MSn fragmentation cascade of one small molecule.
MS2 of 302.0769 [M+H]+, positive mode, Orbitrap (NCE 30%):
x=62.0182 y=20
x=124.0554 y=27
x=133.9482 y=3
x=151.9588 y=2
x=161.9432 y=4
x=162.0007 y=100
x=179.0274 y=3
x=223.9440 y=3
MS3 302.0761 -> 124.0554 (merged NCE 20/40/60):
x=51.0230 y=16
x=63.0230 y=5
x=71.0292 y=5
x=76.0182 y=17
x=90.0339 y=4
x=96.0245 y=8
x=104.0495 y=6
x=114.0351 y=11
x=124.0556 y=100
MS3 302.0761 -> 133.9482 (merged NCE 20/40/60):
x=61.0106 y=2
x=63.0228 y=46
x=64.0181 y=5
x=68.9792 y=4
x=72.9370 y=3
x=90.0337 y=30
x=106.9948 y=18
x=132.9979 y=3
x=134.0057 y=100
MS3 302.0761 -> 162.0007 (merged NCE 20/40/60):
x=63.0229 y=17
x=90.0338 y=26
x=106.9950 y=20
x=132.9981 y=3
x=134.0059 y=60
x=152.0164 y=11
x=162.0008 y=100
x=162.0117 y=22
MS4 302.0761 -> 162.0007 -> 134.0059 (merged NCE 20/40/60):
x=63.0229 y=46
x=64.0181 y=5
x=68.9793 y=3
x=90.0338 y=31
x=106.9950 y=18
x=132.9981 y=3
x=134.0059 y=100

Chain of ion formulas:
C15H13FN3OS+ -(C8H6N2OS)-> C7H7FN+
C15H13FN3OS+ -(C7H9FN2)-> C8H4NOS+ -(CO)-> C7H4NS+
Top-ranked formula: C15H12FN3OS
Elucidated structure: CC(NC(=O)c1ccc2ncsc2c1)c1ncccc1F
